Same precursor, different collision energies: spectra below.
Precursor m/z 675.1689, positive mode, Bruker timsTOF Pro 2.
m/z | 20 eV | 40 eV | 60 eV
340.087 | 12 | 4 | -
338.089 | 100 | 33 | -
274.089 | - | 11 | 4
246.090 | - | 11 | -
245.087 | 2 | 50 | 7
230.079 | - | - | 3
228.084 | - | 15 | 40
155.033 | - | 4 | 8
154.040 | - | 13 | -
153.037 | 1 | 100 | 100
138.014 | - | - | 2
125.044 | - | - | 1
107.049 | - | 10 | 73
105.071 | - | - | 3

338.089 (C16H20NO3S2+) rules the low-energy spectrum, and 153.037 (C8H9OS+) rules the high-energy one.
Q: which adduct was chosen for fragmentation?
[2M+H]+
Which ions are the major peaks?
338.089 C16H20NO3S2+; 274.089 C15H16NO2S+; 228.084 C14H14NS+; 153.037 C8H9OS+
From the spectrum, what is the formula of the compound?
C16H19NO3S2
Tentative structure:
CCS(=O)(=O)c1ccccc1NCc1ccc(S(C)=O)cc1
What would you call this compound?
2-(ethanesulfonyl)-N-[(4-methanesulfinylphenyl)methyl]aniline
